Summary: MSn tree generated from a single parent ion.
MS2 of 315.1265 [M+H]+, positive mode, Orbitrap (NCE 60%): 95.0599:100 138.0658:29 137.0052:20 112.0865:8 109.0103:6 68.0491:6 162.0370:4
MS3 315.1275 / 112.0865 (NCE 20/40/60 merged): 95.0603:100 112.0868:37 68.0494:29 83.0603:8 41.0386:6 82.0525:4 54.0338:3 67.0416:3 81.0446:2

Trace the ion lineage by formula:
C16H19N4OS+, minus C11H9NOS gives C5H10N3+
Question: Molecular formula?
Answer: C16H18N4OS
Question: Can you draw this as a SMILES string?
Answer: O=C(CC(c1ccsc1)n1cccc1)NCCc1cnc[nH]1
